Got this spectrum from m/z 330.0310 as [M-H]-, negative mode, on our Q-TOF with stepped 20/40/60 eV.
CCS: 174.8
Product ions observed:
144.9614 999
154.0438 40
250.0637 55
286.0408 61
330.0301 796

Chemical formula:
C14H15Cl2NO4
Predicted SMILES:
c1cc(C(=O)N(CC(=O)O)C2CCOCC2)c(Cl)cc1Cl
